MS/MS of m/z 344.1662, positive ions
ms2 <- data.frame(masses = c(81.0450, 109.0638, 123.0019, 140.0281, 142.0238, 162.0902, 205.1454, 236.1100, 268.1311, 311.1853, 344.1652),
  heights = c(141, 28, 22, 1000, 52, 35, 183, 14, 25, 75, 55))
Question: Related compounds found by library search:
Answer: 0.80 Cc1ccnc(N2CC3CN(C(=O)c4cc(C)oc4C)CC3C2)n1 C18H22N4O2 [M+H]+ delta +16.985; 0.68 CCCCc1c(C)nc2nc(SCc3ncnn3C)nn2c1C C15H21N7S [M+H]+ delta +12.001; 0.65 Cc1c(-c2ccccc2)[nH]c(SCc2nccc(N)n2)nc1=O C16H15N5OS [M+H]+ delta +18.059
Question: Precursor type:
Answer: [M+H]+
Question: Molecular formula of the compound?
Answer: C16H21N7S
Question: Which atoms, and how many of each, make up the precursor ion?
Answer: C16H22N7S+
Question: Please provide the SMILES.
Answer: CCCCc1c(C)nc2nc(SCc3nccc(N)n3)nn2c1C
Question: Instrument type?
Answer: Bruker timsTOF Pro 2
Question: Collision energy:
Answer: 40 eV
Question: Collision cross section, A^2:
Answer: 188.2
